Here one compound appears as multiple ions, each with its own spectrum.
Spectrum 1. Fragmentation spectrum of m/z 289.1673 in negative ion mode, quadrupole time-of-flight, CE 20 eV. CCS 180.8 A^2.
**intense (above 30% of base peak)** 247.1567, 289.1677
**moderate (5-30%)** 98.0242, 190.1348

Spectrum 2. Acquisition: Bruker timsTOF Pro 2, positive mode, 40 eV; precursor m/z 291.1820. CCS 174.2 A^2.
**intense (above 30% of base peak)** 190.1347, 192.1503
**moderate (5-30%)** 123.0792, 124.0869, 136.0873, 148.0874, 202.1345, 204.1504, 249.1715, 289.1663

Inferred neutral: 290.1746 from 289.1673 as [M-H]-, 290.1747 from 291.1820 as [M+H]+
Question: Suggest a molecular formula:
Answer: C15H22N4O2
Question: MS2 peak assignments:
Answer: from the [M+H]+ precursor, 204.1504 C12H18N3+, 202.1345 C12H16N3+, 192.1503 C11H18N3+, 190.1347 C11H16N3+, 136.0873 C7H10N3+
Question: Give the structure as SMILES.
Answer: C1CCN(c2ncc(NC(=O)CNC(C)=O)cc2C)CC1
